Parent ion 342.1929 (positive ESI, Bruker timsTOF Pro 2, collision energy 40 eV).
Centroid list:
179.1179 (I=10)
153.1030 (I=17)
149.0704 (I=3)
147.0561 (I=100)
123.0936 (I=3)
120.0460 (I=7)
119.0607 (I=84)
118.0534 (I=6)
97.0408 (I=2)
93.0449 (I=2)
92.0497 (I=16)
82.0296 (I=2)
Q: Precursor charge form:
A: [M+H]+
Q: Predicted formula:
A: C18H23N5O2
Q: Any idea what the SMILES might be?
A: CCc1nnc(C2CCCN(C(=O)c3cnc(C4CC4)nc3)C2C)o1
